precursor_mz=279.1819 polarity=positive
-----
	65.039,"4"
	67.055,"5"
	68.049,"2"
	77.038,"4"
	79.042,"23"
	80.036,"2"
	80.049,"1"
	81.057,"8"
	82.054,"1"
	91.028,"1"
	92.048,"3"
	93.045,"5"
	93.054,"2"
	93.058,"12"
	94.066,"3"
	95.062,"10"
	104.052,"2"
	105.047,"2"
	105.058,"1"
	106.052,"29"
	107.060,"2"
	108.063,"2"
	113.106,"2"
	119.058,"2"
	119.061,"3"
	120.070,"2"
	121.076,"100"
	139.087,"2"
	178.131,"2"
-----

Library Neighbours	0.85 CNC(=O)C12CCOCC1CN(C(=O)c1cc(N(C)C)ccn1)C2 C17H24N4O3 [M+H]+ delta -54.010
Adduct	[M+H]+
Candidate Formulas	C14H22N4O2 (+1.2 ppm), C11H23FN4O3 (-2.9 ppm), C9H23ClN8 (+4.3 ppm); 7 CHNOPSFCl formulas within 10 ppm
Formula	C14H22N4O2
Precursor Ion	C14H23N4O2+
Fragments	121.076 C7H9N2+, 106.052 C6H6N2+, 95.062 C5H7N2+, 81.057 C5H7N+, 79.042 C5H5N+
Smiles	CN(C)C(=O)C(C)(C)NC(=O)c1cc(N(C)C)ccn1
Instrument	Bruker timsTOF Pro 2
Collision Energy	60 eV
Ccs	167.4
